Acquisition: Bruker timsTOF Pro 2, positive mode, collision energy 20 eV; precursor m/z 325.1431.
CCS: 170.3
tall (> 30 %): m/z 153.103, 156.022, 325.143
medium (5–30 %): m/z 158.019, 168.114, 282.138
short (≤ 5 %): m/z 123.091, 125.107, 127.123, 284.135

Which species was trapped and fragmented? [M+H]+
Give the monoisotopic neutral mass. 324.1353
PRECURSOR_FORMULA: C15H22ClN4O2+
Which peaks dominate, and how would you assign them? 168.114 C8H14N3O+; 156.022 C7H7ClNO+; 153.103 C8H13N2O+
Fragment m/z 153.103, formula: C8H13N2O+
The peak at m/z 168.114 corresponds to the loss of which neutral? C7H8ClNO
State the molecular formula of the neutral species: C15H21ClN4O2
How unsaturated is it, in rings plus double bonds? 7
Moieties: methoxy, tertiary amine, urea, pyridine, pyrrolidine, aryl chloride
Can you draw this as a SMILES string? COc1ncc(CNC(=O)N2CC3CCN(C)C3C2)cc1Cl
